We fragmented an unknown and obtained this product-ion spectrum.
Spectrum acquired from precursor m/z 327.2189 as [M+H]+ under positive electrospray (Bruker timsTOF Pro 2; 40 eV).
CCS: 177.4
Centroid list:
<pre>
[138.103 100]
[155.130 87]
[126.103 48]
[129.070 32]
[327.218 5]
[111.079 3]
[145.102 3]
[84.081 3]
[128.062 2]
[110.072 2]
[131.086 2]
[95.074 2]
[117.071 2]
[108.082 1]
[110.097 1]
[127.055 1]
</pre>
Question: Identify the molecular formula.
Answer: C19H26N4O
Question: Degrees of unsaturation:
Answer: 9
Question: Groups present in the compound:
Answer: amide; benzene ring
Question: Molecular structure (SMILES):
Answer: CC(C)c1nnc(CNC(=O)CC2CCc3ccccc3C2)n1C
